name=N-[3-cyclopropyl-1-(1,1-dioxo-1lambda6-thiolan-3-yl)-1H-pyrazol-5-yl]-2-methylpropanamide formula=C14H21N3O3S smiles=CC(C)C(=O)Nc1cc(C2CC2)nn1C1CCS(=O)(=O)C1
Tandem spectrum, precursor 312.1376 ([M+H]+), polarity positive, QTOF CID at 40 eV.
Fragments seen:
83.048,2;96.057,10;119.017,32 [C4H7O2S+];123.080,2;124.088,100 [C6H10N3+];134.072,35 [C7H8N3+];150.103,5 [C8H12N3+];176.119,38 [C10H14N3+];194.130,19 [C10H16N3O+];242.096,29 [C10H16N3O2S+]
